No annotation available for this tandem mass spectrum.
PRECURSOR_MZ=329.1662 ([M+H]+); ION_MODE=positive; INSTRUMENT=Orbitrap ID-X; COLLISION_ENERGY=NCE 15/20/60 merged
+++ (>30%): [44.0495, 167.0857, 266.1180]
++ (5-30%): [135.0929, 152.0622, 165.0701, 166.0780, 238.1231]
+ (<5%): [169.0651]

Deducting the [M+H]+ adduct from the precursor gives 329.1662 - 1.0073 = 328.1589 Da.
Candidates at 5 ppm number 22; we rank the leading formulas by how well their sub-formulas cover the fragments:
C19H21FN2O2 +0.7 ppm, 100%
C12H21FN8S -1.4 ppm, 92%
C9H19F3N8O2 +1.9 ppm, 90%
The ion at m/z 135.0929 discriminates the candidates: C19H21FN2O2 gives C5H12FN2O+, while C12H21FN8S offers no subformula.
Fragment-based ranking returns C19H21FN2O2; error = +0.7 ppm, RDBE = 10.
Fragment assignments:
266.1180 C17H16NO2+, loss of C2H6FN
238.1231 C16H16NO+, loss of C3H6FNO
167.0857 C13H11+, loss of C6H11FN2O2
165.0701 C13H9+, loss of C6H13FN2O2
44.0495 C2H6N+, loss of C17H16FNO2
Formula C19H21FN2O2 - structure CC(NC(=O)C(c1ccccc1)c1ccccc1)C(=O)NCCF.
